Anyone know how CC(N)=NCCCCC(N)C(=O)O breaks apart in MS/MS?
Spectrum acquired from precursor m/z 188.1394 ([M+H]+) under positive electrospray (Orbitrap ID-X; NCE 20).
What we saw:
59.060|0.10 [C2H7N2+];84.080|1.00 [C5H10N+];86.096|0.06 [C5H12N+];130.086|0.96 [C6H12NO2+];143.118|0.57 [C7H15N2O+];188.140|0.66 [C8H18N3O2+]
